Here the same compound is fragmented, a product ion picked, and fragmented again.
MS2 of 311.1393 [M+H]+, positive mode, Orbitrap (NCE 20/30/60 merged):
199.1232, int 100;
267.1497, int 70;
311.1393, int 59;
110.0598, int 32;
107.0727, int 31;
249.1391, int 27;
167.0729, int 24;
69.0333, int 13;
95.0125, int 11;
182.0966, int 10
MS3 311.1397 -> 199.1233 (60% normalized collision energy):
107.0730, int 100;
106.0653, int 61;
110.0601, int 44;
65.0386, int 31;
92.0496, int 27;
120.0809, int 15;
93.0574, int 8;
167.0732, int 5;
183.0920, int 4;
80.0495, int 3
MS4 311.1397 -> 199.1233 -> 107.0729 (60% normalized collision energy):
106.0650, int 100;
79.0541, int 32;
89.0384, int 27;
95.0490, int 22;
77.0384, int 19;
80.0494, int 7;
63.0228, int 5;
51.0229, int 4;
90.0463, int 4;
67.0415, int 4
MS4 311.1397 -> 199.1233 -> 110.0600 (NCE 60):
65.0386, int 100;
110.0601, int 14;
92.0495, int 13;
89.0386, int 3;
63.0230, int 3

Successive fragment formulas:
C18H19N2O3+ -(C5H4O3)-> C13H15N2+ -(C6H6N)-> C7H9N+
1. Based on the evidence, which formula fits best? C18H18N2O3
2. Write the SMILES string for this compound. Cc1ccc(Cc2ccccn2)cc1NC(=O)C1(C(=O)O)CC1
